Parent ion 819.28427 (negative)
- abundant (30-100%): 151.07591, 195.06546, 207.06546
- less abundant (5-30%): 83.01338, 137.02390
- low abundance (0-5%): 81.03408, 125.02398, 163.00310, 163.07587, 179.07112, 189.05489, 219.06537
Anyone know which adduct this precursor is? [M-H]-. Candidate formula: C43H48O16. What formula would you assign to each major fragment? 207.06546 C11H11O4-; 195.06546 C10H11O4-; 151.07591 C9H11O2-. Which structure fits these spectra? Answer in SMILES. C(=O)(CCC)c1c(O)c(CC2=C(O)C(C)(C)C(=O)C(C(C)=O)=C2O)c(O)c(Cc2c(O)c(CC3=C(O)C(C)(C)C(=O)C(C(C)=O)=C3O)c(O)c(C(=O)CCC)c2O)c1O. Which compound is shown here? Dryocrassin ABBA. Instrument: Orbitrap ID-X. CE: NCE 60%.
